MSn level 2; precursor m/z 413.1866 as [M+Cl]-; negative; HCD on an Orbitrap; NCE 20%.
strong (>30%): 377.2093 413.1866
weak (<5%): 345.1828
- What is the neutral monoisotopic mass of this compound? 378.2168
- Possible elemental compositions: C21H26N6O (+1.0 ppm), C17H34N2O5S (-4.3 ppm), C16H26F4N6 (+4.5 ppm); 24 CHNOPSFCl formulas within 5 ppm
- What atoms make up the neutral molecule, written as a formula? C21H26N6O
- Fragmentation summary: 377.2093 C21H25N6O-
- What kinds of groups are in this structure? amide, benzene ring, imidazole, pyrimidine
- SMILES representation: Cc1nc(NCCNC(=O)CCCc2ccccc2)cc(-n2ccnc2C)n1
